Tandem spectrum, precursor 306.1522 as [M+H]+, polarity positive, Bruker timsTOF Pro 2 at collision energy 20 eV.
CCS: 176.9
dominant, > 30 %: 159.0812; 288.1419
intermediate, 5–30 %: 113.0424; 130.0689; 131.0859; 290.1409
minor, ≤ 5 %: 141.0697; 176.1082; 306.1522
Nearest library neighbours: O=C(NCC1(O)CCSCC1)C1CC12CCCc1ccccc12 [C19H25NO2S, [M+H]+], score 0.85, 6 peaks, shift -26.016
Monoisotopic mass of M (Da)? 305.1449
Based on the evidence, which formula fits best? C17H23NO2S
Product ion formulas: 288.1419 C17H22NOS+, 159.0812 C11H11O+, 113.0424 C6H9S+
Q: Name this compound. N-[(4-hydroxythian-4-yl)methyl]-2-(2-methylphenyl)cyclopropane-1-carboxamide
Top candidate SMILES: C1CC(O)(CNC(=O)C2CC2c2ccccc2C)CCS1
